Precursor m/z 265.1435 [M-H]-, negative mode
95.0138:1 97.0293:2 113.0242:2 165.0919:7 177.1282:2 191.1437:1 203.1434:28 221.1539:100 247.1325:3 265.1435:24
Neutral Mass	266.1518
Candidate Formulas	C10H23ClN4O2 (-0.7 ppm), C13H24F2OS (-3.1 ppm), C15H22O4 (-3.9 ppm); 6 CHNOPSFCl formulas within 5 ppm
Formula	C15H22O4
Class	Prenol lipids / Terpene lactones
Name	5,9-dihydroxy-5,7,7-trimethyl-4,5a,6,8,8a,9-hexahydro-1H-azuleno[5,6-c]furan-3-one
Smiles	CC1(C)CC2C(O)C3=C(CC(C)(O)C2C1)C(=O)OC3
Reported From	Lactarius vellereus, Lactarius piperatus, Russula sardonia, Russula emetica and 5 more
Instrument	Orbitrap ID-X, MSn scans merged into one pseudo-MS2
Collision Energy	NCE 20/30/40/60 merged
